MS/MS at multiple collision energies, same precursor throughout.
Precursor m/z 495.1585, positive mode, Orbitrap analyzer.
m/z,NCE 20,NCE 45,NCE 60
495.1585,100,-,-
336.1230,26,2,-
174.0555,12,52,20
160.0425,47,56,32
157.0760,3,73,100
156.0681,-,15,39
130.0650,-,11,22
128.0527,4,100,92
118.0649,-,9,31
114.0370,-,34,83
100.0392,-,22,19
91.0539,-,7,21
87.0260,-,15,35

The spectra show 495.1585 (C26H27N2O6S+) as the strongest signal at low energy, with 157.0760 (C10H9N2+) taking its place at high energy.
- Adduct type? [M+H]+
- Identify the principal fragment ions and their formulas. 336.1230 C20H18NO4+, 174.0555 C10H8NO2+, 160.0425 C6H10NO2S+, 157.0760 C10H9N2+, 130.0650 C9H8N+, 128.0527 C6H10NS+, 118.0649 C8H8N+, 114.0370 C5H8NS+
- Chemical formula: C26H26N2O6S
- Any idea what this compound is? Carindacillin
- SMILES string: c1cccc(C(C(=O)NC2C(=O)N3C2SC(C)(C)C3C(=O)O)C(=O)Oc2ccc3c(c2)CCC3)c1
